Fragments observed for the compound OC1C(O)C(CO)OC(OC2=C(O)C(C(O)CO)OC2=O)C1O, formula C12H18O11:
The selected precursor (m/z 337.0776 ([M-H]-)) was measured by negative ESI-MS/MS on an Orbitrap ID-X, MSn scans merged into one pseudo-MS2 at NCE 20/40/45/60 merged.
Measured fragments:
337.076;100 (C12H17O11-)
174.017;10 (C6H6O6-)
113.996;9 (C4H2O4-)
277.056;9 (C10H13O9-)
85.029;4 (C4H5O2-)
113.024;3 (C5H5O3-)
71.013;3 (C3H3O2-)
